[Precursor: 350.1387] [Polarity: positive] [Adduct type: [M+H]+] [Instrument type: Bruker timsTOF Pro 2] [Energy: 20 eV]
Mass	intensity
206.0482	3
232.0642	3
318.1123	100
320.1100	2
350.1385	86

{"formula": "C16H20ClN5O2", "precursor_ion": "C16H21ClN5O2+", "fragments": "318.1123 C15H17ClN5O+; 232.0642 C12H11ClN3+", "smiles": "COCCN1C(=O)NC2CN(c3ncc(Cl)c(C)c3C#N)CCC21"}
